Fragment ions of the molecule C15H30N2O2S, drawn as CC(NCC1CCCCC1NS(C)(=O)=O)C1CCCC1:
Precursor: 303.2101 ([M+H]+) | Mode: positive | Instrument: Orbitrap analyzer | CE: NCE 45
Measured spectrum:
55.0542 100
69.0698 13
95.0855 82
97.1011 40
108.0113 11
112.1120 51
190.0898 9
207.1164 26
